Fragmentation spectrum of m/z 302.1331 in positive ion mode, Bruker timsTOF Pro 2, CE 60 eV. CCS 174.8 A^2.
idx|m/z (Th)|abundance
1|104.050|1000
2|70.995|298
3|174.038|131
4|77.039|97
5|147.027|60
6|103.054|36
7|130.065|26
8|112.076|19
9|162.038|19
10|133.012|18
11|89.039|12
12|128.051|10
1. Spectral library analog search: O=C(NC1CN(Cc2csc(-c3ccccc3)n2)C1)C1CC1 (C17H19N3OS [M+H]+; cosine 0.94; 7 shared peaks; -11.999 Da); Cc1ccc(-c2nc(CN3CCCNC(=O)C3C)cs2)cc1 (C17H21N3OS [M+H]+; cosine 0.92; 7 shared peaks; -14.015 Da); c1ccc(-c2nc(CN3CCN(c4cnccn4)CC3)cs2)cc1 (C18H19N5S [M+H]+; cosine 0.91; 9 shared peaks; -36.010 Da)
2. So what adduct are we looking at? [M+H]+
3. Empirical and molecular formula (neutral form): C16H19N3OS
4. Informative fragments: 77.039 = phenyl
5. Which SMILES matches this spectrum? CC(=O)N1CCN(Cc2csc(-c3ccccc3)n2)CC1
